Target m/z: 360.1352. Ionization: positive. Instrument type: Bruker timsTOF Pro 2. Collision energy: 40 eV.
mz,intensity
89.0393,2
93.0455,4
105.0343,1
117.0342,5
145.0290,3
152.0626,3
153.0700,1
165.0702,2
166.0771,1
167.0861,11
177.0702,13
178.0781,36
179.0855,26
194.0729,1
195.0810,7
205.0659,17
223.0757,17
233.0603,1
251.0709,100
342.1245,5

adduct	[M+H]+
candidate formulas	C16H20F3N3OS (0.0 ppm), C12H19FN7O3P (+2.3 ppm), C21H17N3O3 (+2.6 ppm), C13H28Cl2N3O2P (-4.7 ppm), C15H25ClF3NOS (-5.1 ppm); 85 CHNOPSFCl formulas within 10 ppm
formula	C21H17N3O3
smiles	O=C(NCc1ncccn1)c1ccc2c(c1)CC(c1ccccc1)OC2=O
